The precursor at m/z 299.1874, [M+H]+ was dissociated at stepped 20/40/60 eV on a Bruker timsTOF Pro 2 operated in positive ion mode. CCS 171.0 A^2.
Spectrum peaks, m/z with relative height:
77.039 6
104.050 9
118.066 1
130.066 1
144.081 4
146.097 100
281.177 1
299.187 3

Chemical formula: C17H22N4O. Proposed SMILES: CC(C)n1ccc(NC(=O)C2CCCN2c2ccccc2)n1.
